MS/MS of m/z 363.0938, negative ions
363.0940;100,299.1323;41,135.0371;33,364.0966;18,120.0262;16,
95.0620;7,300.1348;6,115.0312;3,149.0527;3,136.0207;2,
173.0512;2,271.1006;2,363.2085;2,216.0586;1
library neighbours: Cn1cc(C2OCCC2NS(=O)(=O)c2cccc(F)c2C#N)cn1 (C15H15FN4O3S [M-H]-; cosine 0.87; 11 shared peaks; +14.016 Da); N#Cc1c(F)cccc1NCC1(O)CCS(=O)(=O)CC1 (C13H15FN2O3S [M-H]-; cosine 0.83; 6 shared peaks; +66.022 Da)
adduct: [M-H]-
candidate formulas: C16H17FN4O3S (+1.5 ppm), C12H16F3N6O2P (-3.8 ppm), C11H26ClN2O5PS (+6.1 ppm), C11H20N6O4S2 (+6.4 ppm), C15H22Cl2F4O (+7.4 ppm); 130 CHNOPSFCl formulas within 10 ppm
formula: C16H17FN4O3S
name: 2-cyano-N-[(2R,3S)-2-(1-ethyl-1H-pyrazol-4-yl)oxolan-3-yl]-3-fluorobenzene-1-sulfonamide
smiles: CCn1cc(C2OCCC2NS(=O)(=O)c2cccc(F)c2C#N)cn1
instrument: Bruker timsTOF Pro 2
collision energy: stepped 20/40/60 eV
ccs: 178.4
